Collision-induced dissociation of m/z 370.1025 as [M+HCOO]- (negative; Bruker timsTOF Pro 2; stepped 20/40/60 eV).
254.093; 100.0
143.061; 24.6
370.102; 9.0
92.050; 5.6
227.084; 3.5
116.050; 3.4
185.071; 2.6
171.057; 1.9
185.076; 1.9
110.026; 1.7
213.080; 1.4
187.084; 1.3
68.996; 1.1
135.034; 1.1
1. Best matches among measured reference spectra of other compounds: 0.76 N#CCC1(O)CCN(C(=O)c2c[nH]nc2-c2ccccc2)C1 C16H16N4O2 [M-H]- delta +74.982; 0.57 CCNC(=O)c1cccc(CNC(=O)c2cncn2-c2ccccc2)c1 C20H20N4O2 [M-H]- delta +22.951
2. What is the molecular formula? C15H14F3N3O2
3. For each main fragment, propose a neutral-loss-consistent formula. 254.093 C14H12N3O2-, 143.061 C9H7N2-
4. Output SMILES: O=C(c1cnn(-c2ccccc2)c1)N1CCC(O)(C(F)(F)F)C1
